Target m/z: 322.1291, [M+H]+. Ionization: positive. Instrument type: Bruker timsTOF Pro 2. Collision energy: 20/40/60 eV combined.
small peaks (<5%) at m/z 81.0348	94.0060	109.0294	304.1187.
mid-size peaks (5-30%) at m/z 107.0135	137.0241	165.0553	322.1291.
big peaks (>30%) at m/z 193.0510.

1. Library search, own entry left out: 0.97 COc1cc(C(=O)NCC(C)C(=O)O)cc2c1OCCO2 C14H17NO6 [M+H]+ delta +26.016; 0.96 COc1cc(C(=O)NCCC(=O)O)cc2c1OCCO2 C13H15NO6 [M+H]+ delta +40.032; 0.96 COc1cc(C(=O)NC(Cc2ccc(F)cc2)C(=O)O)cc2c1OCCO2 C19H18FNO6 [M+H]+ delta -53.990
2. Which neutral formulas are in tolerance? C12H16ClN9 (+0.3 ppm), C17H23NOS2 (-0.9 ppm), C8H21ClFN5O5 (+0.9 ppm), C16H19NO6 (+1.8 ppm), C14H16FN5O3 (-5.9 ppm); 44 CHNOPSFCl formulas within 10 ppm
3. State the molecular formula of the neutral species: C16H19NO6
4. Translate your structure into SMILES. COc1cc(C(=O)N2CCCC(C(=O)O)C2)cc2c1OCCO2
